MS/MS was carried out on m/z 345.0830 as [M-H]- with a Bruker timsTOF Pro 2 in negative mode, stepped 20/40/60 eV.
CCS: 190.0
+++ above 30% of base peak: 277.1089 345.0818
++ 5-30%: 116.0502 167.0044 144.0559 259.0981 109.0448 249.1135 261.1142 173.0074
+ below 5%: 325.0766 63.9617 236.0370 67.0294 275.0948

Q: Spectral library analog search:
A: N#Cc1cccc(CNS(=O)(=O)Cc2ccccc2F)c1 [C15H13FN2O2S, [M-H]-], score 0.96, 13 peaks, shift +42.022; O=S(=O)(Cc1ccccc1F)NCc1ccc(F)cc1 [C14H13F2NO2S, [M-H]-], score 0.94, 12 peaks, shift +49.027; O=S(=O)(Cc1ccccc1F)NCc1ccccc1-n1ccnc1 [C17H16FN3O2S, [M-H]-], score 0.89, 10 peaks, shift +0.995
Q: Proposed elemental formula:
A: C16H15FN4O2S
Q: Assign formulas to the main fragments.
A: 325.0766 C16H13N4O2S-; 173.0074 C7H6FO2S-; 144.0559 C8H6N3-; 63.9617 O2S-
Q: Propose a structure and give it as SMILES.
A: O=S(=O)(Cc1ccccc1F)NCc1ccc(-n2cccn2)nc1
